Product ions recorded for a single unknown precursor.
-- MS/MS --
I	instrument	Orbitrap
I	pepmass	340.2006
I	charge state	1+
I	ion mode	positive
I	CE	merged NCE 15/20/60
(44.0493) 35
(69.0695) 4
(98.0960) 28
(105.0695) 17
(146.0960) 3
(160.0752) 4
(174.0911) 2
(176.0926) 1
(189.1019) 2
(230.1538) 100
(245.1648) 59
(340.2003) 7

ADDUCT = [M+H]+
FORMULA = C20H25N3O2
SMILES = Cc1ccc(CC(=O)N2CCCC(COc3ncc(C)cn3)C2)cc1
